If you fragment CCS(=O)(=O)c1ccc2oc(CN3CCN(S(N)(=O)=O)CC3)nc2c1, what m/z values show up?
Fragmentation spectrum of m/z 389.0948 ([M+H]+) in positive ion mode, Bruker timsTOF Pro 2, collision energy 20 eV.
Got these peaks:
310.1222 100
178.0649 8
312.1206 8
372.0686 6
99.0919 5
389.0950 4
308.1070 4
CCS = 195.8
